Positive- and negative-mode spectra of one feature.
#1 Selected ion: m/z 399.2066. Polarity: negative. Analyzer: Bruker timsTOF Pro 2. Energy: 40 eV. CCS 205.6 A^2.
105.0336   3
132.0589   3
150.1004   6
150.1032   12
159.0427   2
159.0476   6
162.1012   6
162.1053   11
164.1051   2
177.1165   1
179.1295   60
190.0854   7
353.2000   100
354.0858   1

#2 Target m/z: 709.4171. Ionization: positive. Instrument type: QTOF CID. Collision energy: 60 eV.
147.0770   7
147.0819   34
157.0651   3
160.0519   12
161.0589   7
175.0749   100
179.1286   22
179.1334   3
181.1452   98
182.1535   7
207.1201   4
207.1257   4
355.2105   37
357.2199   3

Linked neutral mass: 354.2084 from 399.2066 as [M+HCOO]-; 354.2049 from 709.4171 as [2M+H]+
FORMULA	C20H26N4O2
FRAGMENTS	from the [2M+H]+ precursor, 181.1452 C9H17N4+; 179.1286 C9H15N4+; 175.0749 C11H11O2+; 160.0519 C8H6N3O+; 147.0819 C10H11O+
SMILES	CCc1nc(C2CCN(C(=O)C3CC3c3ccc(OC)cc3)CC2)n[nH]1
